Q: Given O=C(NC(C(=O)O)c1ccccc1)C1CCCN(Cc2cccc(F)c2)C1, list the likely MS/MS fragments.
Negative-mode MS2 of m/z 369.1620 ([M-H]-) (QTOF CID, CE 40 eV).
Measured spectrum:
(75.0229,6) "C6H3-", (95.0294,41) "C6H4F-", (104.0496,7) "C7H6N-", (108.0464,2), (122.0610,3) "C7H8NO-"
(132.0475,2), (162.0919,20) "C10H12NO-", (172.0760,5) "C11H10NO-", (188.1082,100) "C12H14NO-", (200.1081,17) "C13H14NO-"
(325.1710,17) "C20H22FN2O-"
Ion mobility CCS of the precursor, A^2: 210.6
